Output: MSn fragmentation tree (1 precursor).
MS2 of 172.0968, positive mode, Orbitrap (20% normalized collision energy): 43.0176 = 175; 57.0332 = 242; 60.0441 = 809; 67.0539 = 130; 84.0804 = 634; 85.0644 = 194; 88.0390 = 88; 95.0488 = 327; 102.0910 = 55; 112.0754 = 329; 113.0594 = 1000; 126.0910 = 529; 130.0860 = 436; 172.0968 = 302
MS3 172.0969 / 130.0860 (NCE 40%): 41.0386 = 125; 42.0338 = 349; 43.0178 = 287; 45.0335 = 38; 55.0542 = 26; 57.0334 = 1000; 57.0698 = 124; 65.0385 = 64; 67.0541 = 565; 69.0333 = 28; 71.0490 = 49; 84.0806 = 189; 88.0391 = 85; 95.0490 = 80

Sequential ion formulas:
C8H14NO3+, minus C2H2O gives C6H12NO2+
Adduct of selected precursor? [M+H]+. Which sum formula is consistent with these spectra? C8H13NO3. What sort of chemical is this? Carboxylic acids and derivatives. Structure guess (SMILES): CC(=O)NC(C)(C(=O)O)C1CC1.
